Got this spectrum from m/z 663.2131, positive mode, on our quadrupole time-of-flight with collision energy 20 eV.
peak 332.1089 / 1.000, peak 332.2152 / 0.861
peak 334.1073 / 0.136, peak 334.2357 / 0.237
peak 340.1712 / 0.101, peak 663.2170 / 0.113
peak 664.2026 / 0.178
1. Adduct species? [2M+H]+
2. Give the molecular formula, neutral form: C13H21N3O3S2
3. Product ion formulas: 332.1089 C13H22N3O3S2+
